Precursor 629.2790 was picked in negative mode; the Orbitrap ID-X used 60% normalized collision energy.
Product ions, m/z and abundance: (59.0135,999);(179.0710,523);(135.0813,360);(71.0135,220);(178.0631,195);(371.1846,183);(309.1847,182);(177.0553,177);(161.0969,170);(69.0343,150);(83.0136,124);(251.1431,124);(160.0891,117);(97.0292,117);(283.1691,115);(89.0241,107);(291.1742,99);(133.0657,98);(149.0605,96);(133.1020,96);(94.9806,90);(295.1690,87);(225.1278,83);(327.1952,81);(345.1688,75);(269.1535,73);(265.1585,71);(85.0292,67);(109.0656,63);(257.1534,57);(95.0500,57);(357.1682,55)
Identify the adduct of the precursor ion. [M+HCOO]-. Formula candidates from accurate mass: C28H42ClF5N2O3 (+0.7 ppm), C28H44F4O6S (+2.3 ppm), C34H46ClO4P (-2.4 ppm), C29H44O12 (-4.2 ppm); 226 CHNOPSFCl formulas within 5 ppm. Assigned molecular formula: C29H44O12. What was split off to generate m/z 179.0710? C20H34O11. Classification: Lipids and lipid-like molecules > Steroids and steroid derivatives > Steroid lactones. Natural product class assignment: Terpenoids > Steroids. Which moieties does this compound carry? lactone; alcohol; glycoside; steroid-type tetracycle. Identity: ouabain. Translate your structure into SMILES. CC1OC(OC2CC(O)C3(CO)C4C(O)CC5(C)C(C6=CC(=O)OC6)CCC5(O)C4CCC3(O)C2)C(O)C(O)C1O. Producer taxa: Strophanthus kombe, Strophanthus gratus, Acokanthera schimperi, Acokanthera oppositifolia.
